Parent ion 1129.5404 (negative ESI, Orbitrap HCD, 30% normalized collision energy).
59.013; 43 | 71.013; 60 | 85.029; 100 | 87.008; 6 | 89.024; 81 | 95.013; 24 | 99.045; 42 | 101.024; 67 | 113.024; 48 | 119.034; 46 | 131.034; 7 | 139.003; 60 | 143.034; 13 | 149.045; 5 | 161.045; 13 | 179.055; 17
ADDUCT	[M-H]-
NEUTRAL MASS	1130.5509
FORMULA	C55H86O24
DIAGNOSTIC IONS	113.024 = hexuronic-acid or hexose ring fragment; 59.013 = acetate or sugar cross-ring ion
RDBE	13
NP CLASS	Terpenoids; Triterpenoids; Oleanane triterpenoids
SMILES	OC(=O)C1OC(OC2CCC3(C)C(CCC4(C)C3CC=C3C5CC(C)(C)C(OC(=O)C(C)=CC)C(O)C5(COC(C)=O)C(O)CC34C)C2(C)CO)C(OC2OC(CO)C(O)C(O)C2O)C(O)C1OC1OC(CO)C(O)C(O)C1O
